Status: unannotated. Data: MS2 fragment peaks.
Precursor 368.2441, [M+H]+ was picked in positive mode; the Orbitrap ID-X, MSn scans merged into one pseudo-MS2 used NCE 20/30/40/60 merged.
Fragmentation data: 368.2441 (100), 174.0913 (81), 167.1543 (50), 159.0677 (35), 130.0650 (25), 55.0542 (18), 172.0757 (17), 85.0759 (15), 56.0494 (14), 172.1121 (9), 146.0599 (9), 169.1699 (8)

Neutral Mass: 367.2372
Precursor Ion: C21H30N5O+
Fragments: 167.1543 C10H19N2+, 56.0494 C3H6N+, 55.0542 C4H7+
Formula: C21H29N5O
Rdbe: 10
Groups: amide; tertiary amine; benzene ring; piperidine
Smiles: N1(C(=O)c2cn(-c3ccc(CC)cc3)nn2)CCC(N2CCCCC2)CC1
